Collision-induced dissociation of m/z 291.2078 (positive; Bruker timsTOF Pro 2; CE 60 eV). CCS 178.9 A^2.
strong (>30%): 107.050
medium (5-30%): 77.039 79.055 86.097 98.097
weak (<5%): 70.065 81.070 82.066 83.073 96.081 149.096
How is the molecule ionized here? [M+H]+
Molecule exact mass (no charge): 290.1994
Seeing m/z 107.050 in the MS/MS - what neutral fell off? C10H20N2O
Molecular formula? C17H26N2O2
Q: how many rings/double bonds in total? 6
SMILES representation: CC(C)Oc1cccc(CC(=O)NC2CCNC2(C)C)c1
